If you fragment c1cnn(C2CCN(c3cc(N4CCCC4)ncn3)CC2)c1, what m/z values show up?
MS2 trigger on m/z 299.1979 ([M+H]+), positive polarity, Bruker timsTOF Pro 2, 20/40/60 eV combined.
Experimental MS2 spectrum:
# high
177.1140 231.1614 299.1998
# mid
135.0680
# low
121.0766 175.0988 203.1301
CCS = 175.3
